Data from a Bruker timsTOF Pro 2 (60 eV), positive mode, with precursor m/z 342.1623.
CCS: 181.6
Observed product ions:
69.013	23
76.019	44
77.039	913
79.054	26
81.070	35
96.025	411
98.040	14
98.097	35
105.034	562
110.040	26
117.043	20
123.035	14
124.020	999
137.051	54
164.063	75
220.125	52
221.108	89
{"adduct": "[M+H]+", "neutral_mass": "341.1540", "candidate_formulas": "C16H21F2N3O3 (-0.2 ppm), C12H20FN9S (+1.1 ppm), C19H20FN3O2 (+3.1 ppm), C11H25ClFN7S (-4.2 ppm), C18H28ClNOS (-8.8 ppm); 43 CHNOPSFCl formulas within 10 ppm", "formula": "C19H20FN3O2", "fragments": "220.125 C12H15FN3+; 164.063 C8H7FN3+; 137.051 C7H6FN2+; 124.020 C6H3FNO+; 105.034 C7H5O+; 96.025 C5H3FN+; 81.070 C6H9+; 77.039 C6H5+", "diagnostic_ions": "105.034 = benzoyl; 77.039 = phenyl", "groups": "amide, benzene ring, pyridine, piperidine, aryl fluoride", "smiles": "O=C(NCC1CCCCN1C(=O)c1ccncc1F)c1ccccc1"}
